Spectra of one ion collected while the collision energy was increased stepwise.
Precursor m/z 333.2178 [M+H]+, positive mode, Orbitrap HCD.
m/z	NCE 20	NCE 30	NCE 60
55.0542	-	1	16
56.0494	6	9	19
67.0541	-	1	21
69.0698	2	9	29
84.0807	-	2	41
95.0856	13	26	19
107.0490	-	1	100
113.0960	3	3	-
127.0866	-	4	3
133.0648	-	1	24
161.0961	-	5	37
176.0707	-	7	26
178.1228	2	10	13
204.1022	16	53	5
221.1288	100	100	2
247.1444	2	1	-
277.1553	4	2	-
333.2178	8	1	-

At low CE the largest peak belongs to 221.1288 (C12H17N2O2+); by high CE, 107.0490 (C7H7O+) is largest.
- Which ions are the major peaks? 221.1288 C12H17N2O2+; 204.1022 C12H14NO2+; 178.1228 C11H16NO+; 176.0707 C10H10NO2+; 161.0961 C11H13O+; 133.0648 C9H9O+; 107.0490 C7H7O+; 95.0856 C7H11+
- Write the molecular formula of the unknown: C19H28N2O3
- Any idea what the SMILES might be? CC1(C)CC(NC(=O)N2CCC(c3ccc(O)cc3)CC2)CCO1
